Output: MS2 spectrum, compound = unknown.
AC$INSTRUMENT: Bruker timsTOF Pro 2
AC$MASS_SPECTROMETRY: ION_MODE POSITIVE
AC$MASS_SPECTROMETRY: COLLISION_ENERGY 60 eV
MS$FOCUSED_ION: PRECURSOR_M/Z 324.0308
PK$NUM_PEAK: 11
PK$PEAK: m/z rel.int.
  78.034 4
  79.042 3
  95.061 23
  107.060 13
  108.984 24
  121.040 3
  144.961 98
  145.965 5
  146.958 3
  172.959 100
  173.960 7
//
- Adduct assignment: [M+H]+
- Predicted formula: C14H11Cl2N3O2
- Annotated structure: C(=O)(CNC(=O)c1ccc(Cl)cc1Cl)Nc1cccnc1
